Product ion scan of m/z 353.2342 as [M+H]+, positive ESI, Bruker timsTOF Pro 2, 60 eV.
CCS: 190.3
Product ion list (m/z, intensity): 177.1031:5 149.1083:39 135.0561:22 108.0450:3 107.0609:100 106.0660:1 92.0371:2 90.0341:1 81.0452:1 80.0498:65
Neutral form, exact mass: 352.2263
Deduce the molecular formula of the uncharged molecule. C21H28N4O
Does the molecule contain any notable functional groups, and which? amide, aniline nitrogen, benzene ring, pyrrolidine, pyrazole
Title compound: 5-cyclopropyl-N-[(1-phenylpyrrolidin-3-yl)methyl]-1-propyl-1H-pyrazole-4-carboxamide
SMILES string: CCCn1ncc(C(=O)NCC2CCN(c3ccccc3)C2)c1C1CC1
